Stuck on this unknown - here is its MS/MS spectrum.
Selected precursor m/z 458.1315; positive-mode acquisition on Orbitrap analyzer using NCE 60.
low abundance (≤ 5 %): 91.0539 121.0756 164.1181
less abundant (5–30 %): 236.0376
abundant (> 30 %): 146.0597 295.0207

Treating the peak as [M+H]+ leaves a neutral of 458.1315 - 1.0073 = 457.1242 Da.
Of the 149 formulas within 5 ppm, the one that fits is C21H23N5O3S2 (0.0 ppm, RDBE 13).
Major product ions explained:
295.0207 C12H11N2O3S2+, loss of C9H13N3
146.0597 C9H8NO+, loss of C12H16N4O2S2
Fragment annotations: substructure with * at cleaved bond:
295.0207 *C(=O)c1ccc(NC2=NC3CS(=O)(=O)CC3S2)cc1
Correct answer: C1C2N=C(Nc3ccc(C(=O)N4CCN(c5ccccn5)CC4)cc3)SC2CS1(=O)=O with formula C21H23N5O3S2
